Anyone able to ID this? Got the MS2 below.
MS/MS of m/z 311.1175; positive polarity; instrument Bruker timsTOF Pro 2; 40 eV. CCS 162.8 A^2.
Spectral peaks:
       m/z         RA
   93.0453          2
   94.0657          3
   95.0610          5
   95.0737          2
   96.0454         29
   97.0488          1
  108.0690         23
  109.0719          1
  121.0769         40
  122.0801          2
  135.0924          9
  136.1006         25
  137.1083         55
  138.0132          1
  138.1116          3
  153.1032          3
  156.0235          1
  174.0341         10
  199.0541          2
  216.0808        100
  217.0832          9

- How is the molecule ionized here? [M+H]+
- What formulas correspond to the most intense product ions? 216.0808 C8H14N3O2S+; 137.1083 C8H13N2+; 136.1006 C8H12N2+; 121.0769 C7H9N2+; 96.0454 C5H6NO+
- What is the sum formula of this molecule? C13H18N4O3S
- SMILES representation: Cc1ncoc1CNS(=O)(=O)c1c2c(nn1C)CCCC2
